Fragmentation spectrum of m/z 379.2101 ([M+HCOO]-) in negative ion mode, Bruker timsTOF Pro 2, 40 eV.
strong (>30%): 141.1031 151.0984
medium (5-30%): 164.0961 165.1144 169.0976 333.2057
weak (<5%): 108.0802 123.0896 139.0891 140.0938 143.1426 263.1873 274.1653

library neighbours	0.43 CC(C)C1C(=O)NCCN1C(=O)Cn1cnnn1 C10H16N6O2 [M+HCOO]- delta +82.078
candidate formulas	C18H29F3O2 (-0.2 ppm), C16H26N6O2 (+0.5 ppm), C24H27F (+6.6 ppm), C20H30O4 (-7.5 ppm); 20 CHNOPSFCl formulas within 10 ppm
formula	C16H26N6O2
neutral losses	CH2O2 (formic acid from the adduct) to 333.2057
groups	amide, piperidine
name	N-{1-[2-(5-cyclohexyl-1H-1,2,3,4-tetrazol-1-yl)acetyl]piperidin-3-yl}acetamide
smiles	CC(=O)NC1CCCN(C(=O)Cn2nnnc2C2CCCCC2)C1
